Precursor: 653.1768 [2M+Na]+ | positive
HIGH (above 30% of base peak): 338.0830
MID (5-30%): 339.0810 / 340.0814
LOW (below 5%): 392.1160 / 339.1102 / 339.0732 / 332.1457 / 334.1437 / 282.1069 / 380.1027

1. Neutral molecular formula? C14H18FNO4S
2. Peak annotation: 338.0830 C14H18FNNaO4S+
3. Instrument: Bruker timsTOF Pro 2
4. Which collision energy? 20 eV
5. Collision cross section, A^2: 248.1
